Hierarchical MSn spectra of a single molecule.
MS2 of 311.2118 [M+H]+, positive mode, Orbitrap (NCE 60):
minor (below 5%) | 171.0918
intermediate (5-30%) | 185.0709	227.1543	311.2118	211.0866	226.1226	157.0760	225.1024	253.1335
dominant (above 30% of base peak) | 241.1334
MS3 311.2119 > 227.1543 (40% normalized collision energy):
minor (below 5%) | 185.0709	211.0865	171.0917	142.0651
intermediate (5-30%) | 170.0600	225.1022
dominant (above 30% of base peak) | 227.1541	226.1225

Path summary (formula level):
C20H27N2O+ -(C5H8O)-> C15H19N2+
formula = C20H26N2O
smiles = CCCCCNc1c2c(nc3ccccc13)CC(C)(C)CC2=O
